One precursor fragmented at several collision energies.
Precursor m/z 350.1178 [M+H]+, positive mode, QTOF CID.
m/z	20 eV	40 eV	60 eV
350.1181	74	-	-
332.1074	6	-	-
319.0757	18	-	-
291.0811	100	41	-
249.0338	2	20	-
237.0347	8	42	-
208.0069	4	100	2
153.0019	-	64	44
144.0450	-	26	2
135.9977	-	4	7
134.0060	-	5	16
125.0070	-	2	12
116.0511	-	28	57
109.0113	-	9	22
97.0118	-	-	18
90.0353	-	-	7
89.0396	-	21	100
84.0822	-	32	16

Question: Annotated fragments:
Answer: 319.0757 C15H15N2O4S+; 291.0811 C14H15N2O3S+; 249.0338 C11H9N2O3S+; 208.0069 C9H6NO3S+; 144.0450 C9H6NO+; 134.0060 C7H4NS+; 125.0070 C6H5OS+; 116.0511 C8H6N+
Question: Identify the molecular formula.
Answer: C16H19N3O4S
Question: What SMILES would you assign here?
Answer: CNC(=O)C1CCCN(S(=O)(=O)c2ccccc2-c2ccno2)C1
